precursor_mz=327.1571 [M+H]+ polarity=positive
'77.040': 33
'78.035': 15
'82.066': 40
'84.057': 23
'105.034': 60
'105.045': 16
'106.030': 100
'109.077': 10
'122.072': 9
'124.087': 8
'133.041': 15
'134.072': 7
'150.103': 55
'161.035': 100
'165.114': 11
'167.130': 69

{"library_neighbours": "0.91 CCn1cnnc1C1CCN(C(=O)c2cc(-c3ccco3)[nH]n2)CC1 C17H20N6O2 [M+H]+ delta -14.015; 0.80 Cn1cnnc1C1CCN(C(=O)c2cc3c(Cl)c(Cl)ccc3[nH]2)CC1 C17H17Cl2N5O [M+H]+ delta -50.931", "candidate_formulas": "C13H27FN2O2S2 (+0.1 ppm), C14H27ClO6 (+0.6 ppm), C8H20ClFN10O (+1.3 ppm), C14H31O2PS2 (-1.5 ppm), C16H18N6O2 (+2.1 ppm); 48 CHNOPSFCl formulas within 10 ppm", "formula": "C16H18N6O2", "fragments": "167.130 C8H15N4+; 161.035 C8H5N2O2+; 150.103 C8H12N3+; 84.057 C3H6N3+; 82.066 C5H8N+", "smiles": "n1ncn(C)c1C1CCN(C(=O)c2cc(-c3ccco3)[nH]n2)CC1", "name": "1-[5-(furan-2-yl)-1H-pyrazole-3-carbonyl]-4-(4-methyl-4H-1,2,4-triazol-3-yl)piperidine", "instrument": "Bruker timsTOF Pro 2", "collision_energy": "60 eV", "ccs": "242.8"}
